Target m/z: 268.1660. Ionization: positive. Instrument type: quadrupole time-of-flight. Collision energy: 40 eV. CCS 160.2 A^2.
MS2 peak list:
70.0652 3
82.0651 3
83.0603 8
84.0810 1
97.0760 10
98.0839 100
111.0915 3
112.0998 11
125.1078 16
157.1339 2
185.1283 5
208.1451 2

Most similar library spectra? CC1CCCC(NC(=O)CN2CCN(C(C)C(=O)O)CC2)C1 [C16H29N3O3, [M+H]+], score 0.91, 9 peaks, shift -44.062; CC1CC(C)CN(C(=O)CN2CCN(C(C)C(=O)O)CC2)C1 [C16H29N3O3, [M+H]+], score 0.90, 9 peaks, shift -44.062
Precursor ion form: [M+H]+
Molecular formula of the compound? C13H21N3O3
Top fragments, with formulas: 125.1078 C7H13N2+, 112.0998 C6H12N2+, 98.0839 C5H10N2+, 97.0760 C5H9N2+, 83.0603 C4H7N2+
Canonical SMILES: COC(=O)C(C)N1CCN(Cc2cc(C)on2)CC1
Identity: methyl 2-{4-[(5-methyl-1,2-oxazol-3-yl)methyl]piperazin-1-yl}propanoate
